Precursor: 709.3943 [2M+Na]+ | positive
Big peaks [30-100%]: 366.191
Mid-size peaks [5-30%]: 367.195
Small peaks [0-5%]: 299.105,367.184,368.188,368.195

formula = C18H25N5O2
fragments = 366.191 C18H25N5NaO2+
instrument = Bruker timsTOF Pro 2
collision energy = stepped 20/40/60 eV
ccs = 265.3
